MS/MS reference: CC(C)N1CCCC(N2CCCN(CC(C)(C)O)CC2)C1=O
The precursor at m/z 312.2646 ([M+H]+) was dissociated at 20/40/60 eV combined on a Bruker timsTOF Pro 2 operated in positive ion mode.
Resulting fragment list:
big peaks (above 30% of base peak): [312.2648 [C17H34N3O2+]]
mid-size peaks (5-30%): [112.1124 [C7H14N+]	70.0651 [C4H8N+]	110.0967 [C7H12N+]	130.1231 [C7H16NO+]	98.0966 [C6H12N+]	111.0920 [C6H11N2+]	197.1654 [C11H21N2O+]]
small peaks (below 5%): [154.1468 [C9H18N2+]	294.2543 [C17H32N3O+]	100.1123 [C6H14N+]	183.1497 [C10H19N2O+]	153.1391 [C9H17N2+]	169.1705 [C10H21N2+]	84.0807 [C5H10N+]	167.1546 [C10H19N2+]	209.1652 [C12H21N2O+]	126.1152 [C7H14N2+]	82.0651 [C5H8N+]]
Collision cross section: 172.6
